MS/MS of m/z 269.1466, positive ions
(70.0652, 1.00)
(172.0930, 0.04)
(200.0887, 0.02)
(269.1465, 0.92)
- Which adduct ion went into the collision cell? [M+H]+
- MONOISOTOPIC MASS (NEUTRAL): 268.1387
- MolecularFormula: C14H18F2N2O
- Assign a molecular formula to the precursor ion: C14H19F2N2O+
- Assign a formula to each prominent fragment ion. 172.0930 C9H12F2N+, 70.0652 C4H8N+
- Informative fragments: 70.0652 = pyrrolinium (proline/pyrrolidine immonium)
- State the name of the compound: N-[3-(3,5-difluorophenyl)propyl]pyrrolidine-2-carboxamide
- Write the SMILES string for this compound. C1CCC(C(=O)NCCCc2cc(F)cc(F)c2)N1
- MS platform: Bruker timsTOF Pro 2
- Which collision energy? 20 eV
- CCS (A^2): 157.9
